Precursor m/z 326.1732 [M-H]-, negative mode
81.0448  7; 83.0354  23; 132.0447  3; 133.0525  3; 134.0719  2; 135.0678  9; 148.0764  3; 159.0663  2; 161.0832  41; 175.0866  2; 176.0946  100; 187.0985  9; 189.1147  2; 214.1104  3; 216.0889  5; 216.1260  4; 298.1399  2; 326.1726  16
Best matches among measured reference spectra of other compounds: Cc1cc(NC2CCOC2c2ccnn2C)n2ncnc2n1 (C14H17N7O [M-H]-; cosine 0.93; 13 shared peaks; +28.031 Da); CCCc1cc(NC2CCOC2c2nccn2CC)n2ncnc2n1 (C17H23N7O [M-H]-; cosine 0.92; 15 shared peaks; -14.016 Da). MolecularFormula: C16H21N7O. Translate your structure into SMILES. CCCc1cc(NC2CCOC2c2ccnn2C)n2ncnc2n1. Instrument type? Bruker timsTOF Pro 2. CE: 40 eV. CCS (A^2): 193.8.
